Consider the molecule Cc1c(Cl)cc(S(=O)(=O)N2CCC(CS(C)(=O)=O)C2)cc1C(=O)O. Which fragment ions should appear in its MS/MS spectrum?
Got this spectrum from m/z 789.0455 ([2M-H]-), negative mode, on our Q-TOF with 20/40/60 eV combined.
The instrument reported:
- up to 5%: 78.986 [CH3O2S-]	133.032 [C5H9O2S-]
- 5 to 30%: 188.978 [C7H6ClO2S-]
- over 30%: 394.019 [C14H17ClNO6S2-]
